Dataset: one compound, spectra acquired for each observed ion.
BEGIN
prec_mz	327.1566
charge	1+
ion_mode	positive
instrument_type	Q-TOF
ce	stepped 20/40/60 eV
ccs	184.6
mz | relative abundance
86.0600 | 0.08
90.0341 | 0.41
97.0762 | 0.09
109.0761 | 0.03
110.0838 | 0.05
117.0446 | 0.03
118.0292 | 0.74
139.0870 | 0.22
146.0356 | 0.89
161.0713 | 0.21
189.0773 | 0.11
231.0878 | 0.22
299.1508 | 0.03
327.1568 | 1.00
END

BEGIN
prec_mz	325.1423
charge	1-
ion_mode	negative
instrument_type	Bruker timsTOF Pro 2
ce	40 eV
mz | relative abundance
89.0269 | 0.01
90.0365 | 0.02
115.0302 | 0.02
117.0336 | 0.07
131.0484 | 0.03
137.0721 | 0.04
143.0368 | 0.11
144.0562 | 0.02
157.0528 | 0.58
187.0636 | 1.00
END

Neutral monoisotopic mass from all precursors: 326.1493 from 327.1566 as [M+H]+, 326.1496 from 325.1423 as [M-H]-.
Formula: C16H18N6O2
Fragments: from the [M-H]- precursor, 187.0636 C9H7N4O-; 157.0528 C8H5N4-; 143.0368 C7H3N4-; 137.0721 C7H9N2O-
Smiles: Cc1n[nH]c(C)c1C1COCCN1C(=O)c1ccc2[nH]nnc2c1
